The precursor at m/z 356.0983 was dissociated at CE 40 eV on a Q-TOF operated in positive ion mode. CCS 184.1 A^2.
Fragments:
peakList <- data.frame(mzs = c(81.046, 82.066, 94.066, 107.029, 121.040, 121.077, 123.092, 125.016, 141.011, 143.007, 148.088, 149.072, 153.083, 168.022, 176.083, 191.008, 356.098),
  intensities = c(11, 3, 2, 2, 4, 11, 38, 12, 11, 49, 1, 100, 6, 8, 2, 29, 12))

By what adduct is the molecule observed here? [M+H]+. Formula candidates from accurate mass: C11H14ClN9O3 (+0.6 ppm), C16H16ClF2N3O2 (+3.1 ppm), C8H21Cl2F2N7S (-4.0 ppm), C12H22Cl2F3NO3 (-5.2 ppm), C11H17Cl2F2N7 (+5.5 ppm); 101 CHNOPSFCl formulas within 10 ppm. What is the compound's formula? C16H16ClF2N3O2. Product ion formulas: 191.008 C8H6ClF2O+. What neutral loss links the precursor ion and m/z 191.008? C8H11N3O. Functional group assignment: amide; benzene ring; pyrazole; aryl chloride. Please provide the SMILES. O=C(NCc1cc(Cl)ccc1OC(F)F)c1cnn2c1CCCC2.
